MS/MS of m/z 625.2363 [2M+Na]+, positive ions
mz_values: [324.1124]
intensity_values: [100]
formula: C16H16FN3O2
fragments: 324.1124 C16H16FN3NaO2+
instrument: Bruker timsTOF Pro 2
collision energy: 20 eV
ccs: 237.8
